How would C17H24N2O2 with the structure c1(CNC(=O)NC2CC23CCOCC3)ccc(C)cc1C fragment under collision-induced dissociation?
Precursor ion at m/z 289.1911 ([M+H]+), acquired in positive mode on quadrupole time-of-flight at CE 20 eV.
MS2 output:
abundant (30-100%): 111.0808, 128.1074 | less abundant (5-30%): 119.0858, 289.1914 | low abundance (0-5%): 81.0702, 110.0969
